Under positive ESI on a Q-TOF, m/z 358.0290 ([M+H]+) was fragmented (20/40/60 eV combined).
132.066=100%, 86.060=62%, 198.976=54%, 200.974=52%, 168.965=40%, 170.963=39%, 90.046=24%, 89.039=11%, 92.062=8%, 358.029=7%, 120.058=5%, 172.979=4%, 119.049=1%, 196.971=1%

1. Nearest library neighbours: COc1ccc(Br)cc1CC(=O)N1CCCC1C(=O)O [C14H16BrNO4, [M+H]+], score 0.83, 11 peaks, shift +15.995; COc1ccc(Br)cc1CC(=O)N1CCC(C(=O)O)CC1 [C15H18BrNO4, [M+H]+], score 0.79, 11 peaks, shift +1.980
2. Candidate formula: C14H16BrNO5
3. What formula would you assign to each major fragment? 198.976 C8H8BrO+, 132.066 C5H10NO3+, 86.060 C4H8NO+
4. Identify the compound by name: 4-[2-(5-bromo-2-methoxyphenyl)acetyl]morpholine-3-carboxylic acid
5. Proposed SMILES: COc1ccc(Br)cc1CC(=O)N1CCOCC1C(=O)O
